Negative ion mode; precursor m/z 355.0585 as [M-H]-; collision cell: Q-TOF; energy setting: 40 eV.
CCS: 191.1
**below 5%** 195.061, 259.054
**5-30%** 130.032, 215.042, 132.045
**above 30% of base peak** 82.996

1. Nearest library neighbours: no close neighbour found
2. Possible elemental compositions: C18H16N2O2S2 (+1.3 ppm), C10H20F3O6PS (-3.5 ppm), C14H14ClFN4O4 (-8.4 ppm); 144 CHNOPSFCl formulas within 10 ppm
3. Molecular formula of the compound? C18H16N2O2S2
4. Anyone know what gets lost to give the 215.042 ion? C6H6NOS
5. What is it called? N1,N3-bis[(thiophen-2-yl)methyl]benzene-1,3-dicarboxamide
6. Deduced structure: O=C(NCc1cccs1)c1cccc(C(=O)NCc2cccs2)c1
